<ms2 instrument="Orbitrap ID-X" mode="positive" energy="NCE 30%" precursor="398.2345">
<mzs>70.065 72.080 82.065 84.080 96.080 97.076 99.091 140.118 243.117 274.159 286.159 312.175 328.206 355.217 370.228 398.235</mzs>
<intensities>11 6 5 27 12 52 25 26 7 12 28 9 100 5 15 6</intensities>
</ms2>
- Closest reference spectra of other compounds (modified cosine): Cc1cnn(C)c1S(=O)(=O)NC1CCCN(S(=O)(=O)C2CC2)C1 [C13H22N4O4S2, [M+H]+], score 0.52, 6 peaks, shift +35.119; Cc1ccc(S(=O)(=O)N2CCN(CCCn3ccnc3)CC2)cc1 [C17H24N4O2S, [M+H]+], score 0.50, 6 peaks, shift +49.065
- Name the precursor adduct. [M+H]+
- Formulas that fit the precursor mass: C25H27N5 (+1.5 ppm), C14H30ClF2N9 (-2.1 ppm), C18H37Cl2N3O2 (+2.4 ppm); 23 CHNOPSFCl formulas within 5 ppm
- Molecular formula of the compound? C25H27N5
- Into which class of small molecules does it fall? Benzenoids > Dibenzocycloheptenes
- Identify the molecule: AT-56
- Give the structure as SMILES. C1=Cc2ccccc2C(=C2CCN(CCCCc3nn[nH]n3)CC2)c2ccccc21
